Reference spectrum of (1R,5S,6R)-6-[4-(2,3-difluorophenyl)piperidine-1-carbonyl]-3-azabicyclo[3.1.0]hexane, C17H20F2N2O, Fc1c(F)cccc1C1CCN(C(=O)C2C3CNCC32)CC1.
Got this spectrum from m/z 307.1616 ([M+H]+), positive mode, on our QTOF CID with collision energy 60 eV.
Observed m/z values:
65.0390 / 9 "C5H5+"
67.0421 / 34 "C4H5N+"
68.0495 / 13 "C4H6N+"
80.0498 / 46 "C5H6N+"
82.0656 / 73 "C5H8N+"
92.0497 / 9 "C6H6N+"
94.0654 / 39 "C6H8N+"
96.0801 / 8 "C6H10N+"
110.0600 / 9 "C6H8NO+"
127.0356 / 100 "C7H5F2+"
133.0450 / 34 "C9H6F+"
141.0512 / 15 "C8H7F2+"
146.0528 / 11 "C10H7F+"
151.0355 / 15 "C9H5F2+"
153.0511 / 35 "C9H7F2+"
198.1091 / 8 "C11H14F2N+"
CCS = 188.5
